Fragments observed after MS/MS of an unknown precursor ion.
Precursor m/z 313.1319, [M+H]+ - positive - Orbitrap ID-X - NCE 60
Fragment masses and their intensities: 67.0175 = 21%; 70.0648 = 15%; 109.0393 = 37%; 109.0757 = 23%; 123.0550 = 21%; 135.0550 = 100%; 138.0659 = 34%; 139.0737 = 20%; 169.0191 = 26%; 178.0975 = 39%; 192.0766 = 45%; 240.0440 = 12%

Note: [M+H]+ assumed; M = 313.1319 - 1.0073 = 312.1246 Da.
Formula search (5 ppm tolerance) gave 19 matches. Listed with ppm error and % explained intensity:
C15H21ClN2O3 +1.8 ppm, 55%
C13H20N4O3S -3.2 ppm, 100%
C11H14F2N8O -4.0 ppm, 82%
C13H17FN4O4 +4.0 ppm, 90%
Best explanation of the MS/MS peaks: C13H20N4O3S (-3.2 ppm, RDBE 6).
What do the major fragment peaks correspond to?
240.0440 C9H10N3O3S+, loss of C4H11N
178.0975 C9H12N3O+, loss of C4H9NO2S
70.0648 C4H8N+, loss of C9H13N3O3S
Likely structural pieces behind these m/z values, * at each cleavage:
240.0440 *S(=O)(=O)c1c(C)[nH]c(C)c1-c1nnc(C)o1
178.0975 *c1c(C)[nH]c(C)c1-c1nnc(C)o1
70.0648 *NC(C)CC
The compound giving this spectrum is N-(BUTAN-2-YL)-2,5-DIMETHYL-4-(5-METHYL-1,3,4-OXADIAZOL-2-YL)-1H-PYRROLE-3-SULFONAMIDE, C13H20N4O3S, SMILES CCC(C)NS(=O)(=O)c1c(C)[nH]c(C)c1-c1nnc(C)o1.
